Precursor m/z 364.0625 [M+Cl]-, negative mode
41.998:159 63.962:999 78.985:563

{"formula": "C14H19NO6S", "groups": "amide; sulfone; methoxy; benzene ring", "smiles": "C1CS(=O)(=O)CC1NC(=O)c1cc(OC)c(OC)c(OC)c1", "instrument": "Orbitrap ID-X", "collision_energy": "60% (normalized)"}
